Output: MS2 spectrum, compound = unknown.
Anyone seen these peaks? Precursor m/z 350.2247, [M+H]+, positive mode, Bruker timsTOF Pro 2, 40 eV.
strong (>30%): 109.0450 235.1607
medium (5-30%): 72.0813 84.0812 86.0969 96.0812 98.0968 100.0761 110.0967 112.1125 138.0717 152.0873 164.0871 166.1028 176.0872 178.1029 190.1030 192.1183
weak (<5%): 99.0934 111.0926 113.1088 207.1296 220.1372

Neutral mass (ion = [M+H]+): 350.2247 - 1.0073 = 349.2174 Da.
Exam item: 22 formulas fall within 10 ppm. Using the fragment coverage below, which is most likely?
C19H28FN3O2 +2.5 ppm, 97%
C12H25F2N9O +6.9 ppm, 77%
C14H31N5O3S +7.6 ppm, 80%
C17H36NO2PS -8.6 ppm, 79%
Preferred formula C19H28FN3O2 -- +2.5 ppm, RDBE 7, strongest fragment support.
Subformula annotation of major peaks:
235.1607 C14H20FN2+, loss of C5H9NO2
178.1029 C11H13FN+, loss of C8H16N2O2
166.1028 C10H13FN+, loss of C9H16N2O2
164.0871 C10H11FN+, loss of C9H18N2O2
152.0873 C9H11FN+, loss of C10H18N2O2
109.0450 C7H6F+, loss of C12H23N3O2; fluorobenzyl
98.0968 C6H12N+, loss of C13H17FN2O2
Assign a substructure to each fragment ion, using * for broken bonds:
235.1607 *C(C)N1CCCN(Cc2ccccc2F)CC1
109.0450 *Cc1ccccc1F
Verdict: CC(C(=O)N1CCOCC1)N1CCCN(Cc2ccccc2F)CC1 (formula C19H28FN3O2).
